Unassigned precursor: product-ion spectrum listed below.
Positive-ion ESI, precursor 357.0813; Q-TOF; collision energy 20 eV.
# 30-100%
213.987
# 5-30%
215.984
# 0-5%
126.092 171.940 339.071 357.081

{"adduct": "[M+H]+", "formula": "C15H21BrN2O3", "smiles": "CC(CN(C(=O)c1cc(Br)cn1C(C)C)C1CC1)C(=O)O", "name": "3-{1-[4-bromo-1-(propan-2-yl)-1H-pyrrol-2-yl]-N-cyclopropylformamido}-2-methylpropanoic acid"}
